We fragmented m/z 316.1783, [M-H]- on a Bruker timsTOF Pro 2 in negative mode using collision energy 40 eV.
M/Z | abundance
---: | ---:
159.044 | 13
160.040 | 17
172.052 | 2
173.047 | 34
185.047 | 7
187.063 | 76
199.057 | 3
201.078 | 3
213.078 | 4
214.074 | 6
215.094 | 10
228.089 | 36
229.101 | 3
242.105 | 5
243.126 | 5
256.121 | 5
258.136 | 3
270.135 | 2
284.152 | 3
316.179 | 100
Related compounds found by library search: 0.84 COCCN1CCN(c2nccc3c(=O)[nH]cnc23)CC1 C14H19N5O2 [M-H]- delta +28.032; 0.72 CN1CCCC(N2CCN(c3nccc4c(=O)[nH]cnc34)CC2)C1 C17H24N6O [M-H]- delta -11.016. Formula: C16H23N5O2. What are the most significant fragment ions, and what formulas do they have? 228.089 C11H10N5O-, 215.094 C11H11N4O-, 187.063 C9H7N4O-, 185.047 C9H5N4O-, 173.047 C8H5N4O-. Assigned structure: C1CN(CCOC)C(CC)CN1c1nccc2c(=O)[nH]cnc12.
